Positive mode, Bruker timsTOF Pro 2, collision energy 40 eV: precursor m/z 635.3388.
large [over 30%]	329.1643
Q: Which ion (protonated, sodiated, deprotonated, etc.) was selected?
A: [2M+Na]+
Q: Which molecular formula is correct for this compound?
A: C17H23FN2O2
Q: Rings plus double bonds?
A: 7
